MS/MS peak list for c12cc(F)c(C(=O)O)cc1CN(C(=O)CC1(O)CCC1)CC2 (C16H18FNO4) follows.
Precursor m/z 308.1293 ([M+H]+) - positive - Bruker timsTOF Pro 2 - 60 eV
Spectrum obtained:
# > 30 %
115.0546 133.0453 134.0428 140.0498 160.0562
# 5–30 %
103.0546 109.0454 130.0654
CCS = 174.1
